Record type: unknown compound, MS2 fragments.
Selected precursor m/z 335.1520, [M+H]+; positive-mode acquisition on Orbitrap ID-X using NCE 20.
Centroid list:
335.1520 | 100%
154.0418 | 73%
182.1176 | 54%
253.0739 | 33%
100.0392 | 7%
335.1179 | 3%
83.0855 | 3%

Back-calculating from [M+H]+, 335.1520 - 1.0073 yields a neutral mass of 334.1447 Da.
Within 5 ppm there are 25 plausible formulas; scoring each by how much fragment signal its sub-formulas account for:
C18H23ClN2O2 -0.2 ppm, 100%
C17H23N2O3P +0.3 ppm, 100%
C13H20F2N4O4 -1.6 ppm, 100%
Fragment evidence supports C18H23ClN2O2 and C17H23N2O3P equally; accepted formula C18H23ClN2O2 at -0.2 ppm with RDBE 8.
Fragment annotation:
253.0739 C12H14ClN2O2+, loss of C6H10
182.1176 C10H16NO2+, loss of C8H8ClN
154.0418 C8H9ClN+, loss of C10H15NO2
100.0392 C4H6NO2+, loss of C14H18ClN
Bond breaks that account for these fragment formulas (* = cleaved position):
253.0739 *NC(=O)C1CC(=O)N(c2ccc(C)c(Cl)c2)C1
182.1176 *C(=O)CC(*)C(=O)NC1CCCCC1
154.0418 *CN(*)c1ccc(C)c(Cl)c1
Verdict: Cc1ccc(N2CC(C(=O)NC3CCCCC3)CC2=O)cc1Cl (formula C18H23ClN2O2).
